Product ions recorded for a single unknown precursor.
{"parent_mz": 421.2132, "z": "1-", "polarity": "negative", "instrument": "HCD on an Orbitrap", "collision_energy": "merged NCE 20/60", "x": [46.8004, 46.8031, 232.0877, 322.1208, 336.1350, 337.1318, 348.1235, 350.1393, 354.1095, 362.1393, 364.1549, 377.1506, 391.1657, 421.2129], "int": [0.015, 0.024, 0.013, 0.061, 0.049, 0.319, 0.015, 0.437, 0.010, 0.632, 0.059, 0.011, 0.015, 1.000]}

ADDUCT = [M-H]-
FORMULA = C26H26N6
SMILES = Cc1ccc(-c2nc3ccc(-c4nc5ccc(N6CCN(C)CC6)cc5[nH]4)cc3[nH]2)cc1
